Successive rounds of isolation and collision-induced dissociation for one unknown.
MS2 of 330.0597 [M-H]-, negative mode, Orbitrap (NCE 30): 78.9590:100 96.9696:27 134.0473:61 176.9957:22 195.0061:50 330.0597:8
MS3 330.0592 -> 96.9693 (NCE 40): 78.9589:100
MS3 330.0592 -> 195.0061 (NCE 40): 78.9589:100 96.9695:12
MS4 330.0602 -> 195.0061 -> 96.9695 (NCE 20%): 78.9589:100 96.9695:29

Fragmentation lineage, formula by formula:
C10H13N5O6P- -(C10H11N5O2)-> H2O4P-
C10H13N5O6P- -(C5H5N5)-> C5H8O6P- -(C5H6O2)-> H2O4P-
Formula	C10H14N5O6P
Smiles	Nc1ncnc2c1ncn2C1CC(O)C(COP(=O)(O)O)O1
Reported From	Homo sapiens, Escherichia coli
